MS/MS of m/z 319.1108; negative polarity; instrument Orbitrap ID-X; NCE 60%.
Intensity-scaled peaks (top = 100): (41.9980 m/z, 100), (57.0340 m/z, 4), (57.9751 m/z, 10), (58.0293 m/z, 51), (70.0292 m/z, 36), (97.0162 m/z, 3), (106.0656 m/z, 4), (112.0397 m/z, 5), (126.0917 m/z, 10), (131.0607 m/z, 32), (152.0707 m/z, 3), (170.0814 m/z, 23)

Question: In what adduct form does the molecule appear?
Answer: [M-H]-
Question: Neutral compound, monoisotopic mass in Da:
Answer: 320.1195
Question: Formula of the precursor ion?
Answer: C16H19N2O3S-
Question: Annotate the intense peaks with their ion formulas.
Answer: 70.0292 C3H4NO-, 58.0293 C2H4NO-, 41.9980 CNO-
Question: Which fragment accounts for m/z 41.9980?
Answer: CNO-
Question: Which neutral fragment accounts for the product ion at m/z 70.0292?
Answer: C13H15NO2S
Question: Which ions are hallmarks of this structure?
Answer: 41.9980 = cyanate
Question: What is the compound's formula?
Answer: C16H20N2O3S
Question: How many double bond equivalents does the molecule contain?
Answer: 8
Question: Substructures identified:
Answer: lactone; amide; aniline nitrogen; benzene ring
Question: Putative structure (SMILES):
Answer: Cc1cccc(NC(=S)NC(=O)CC2CC(C)(C)OC2=O)c1
